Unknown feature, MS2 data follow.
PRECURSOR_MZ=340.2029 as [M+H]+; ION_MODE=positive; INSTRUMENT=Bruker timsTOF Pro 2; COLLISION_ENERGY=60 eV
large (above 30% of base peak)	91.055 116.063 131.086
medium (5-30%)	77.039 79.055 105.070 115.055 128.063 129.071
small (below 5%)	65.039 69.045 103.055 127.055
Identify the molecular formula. C20H25N3O2
What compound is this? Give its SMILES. Cc1cccc(C2(C(=O)NC3CC(Cn4cccn4)CC3O)CC2)c1
